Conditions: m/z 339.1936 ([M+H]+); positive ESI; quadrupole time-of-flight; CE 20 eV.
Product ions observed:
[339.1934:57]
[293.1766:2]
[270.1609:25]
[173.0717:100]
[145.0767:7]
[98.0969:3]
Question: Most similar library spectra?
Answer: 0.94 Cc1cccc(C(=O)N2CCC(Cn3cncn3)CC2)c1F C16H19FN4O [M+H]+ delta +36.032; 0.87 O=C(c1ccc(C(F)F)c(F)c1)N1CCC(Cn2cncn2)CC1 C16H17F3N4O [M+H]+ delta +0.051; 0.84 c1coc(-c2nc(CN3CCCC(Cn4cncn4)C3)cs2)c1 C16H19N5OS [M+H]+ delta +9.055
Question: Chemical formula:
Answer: C18H22N6O
Question: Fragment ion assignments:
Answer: 270.1609 C16H20N3O+; 173.0717 C10H9N2O+; 145.0767 C9H9N2+
Question: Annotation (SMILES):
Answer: Cc1cccc2nc(CN3CCC(Cn4ccnn4)CC3)cc(=O)n12
